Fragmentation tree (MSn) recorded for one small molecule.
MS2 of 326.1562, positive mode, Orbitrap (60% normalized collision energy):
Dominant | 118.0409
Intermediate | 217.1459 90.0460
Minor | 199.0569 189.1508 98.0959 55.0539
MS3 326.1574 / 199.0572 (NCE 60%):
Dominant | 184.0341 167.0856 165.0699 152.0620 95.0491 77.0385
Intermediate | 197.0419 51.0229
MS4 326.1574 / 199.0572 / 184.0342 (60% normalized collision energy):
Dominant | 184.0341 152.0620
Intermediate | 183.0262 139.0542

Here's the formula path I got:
C20H24NOS+, minus C7H13NO gives C13H11S+, minus CH3 gives C12H8S+
1. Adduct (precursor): [M+H]+
2. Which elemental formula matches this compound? C20H23NOS
3. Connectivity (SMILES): O=C(c1ccc(CSc2ccccc2)cc1)N1CCCCCC1
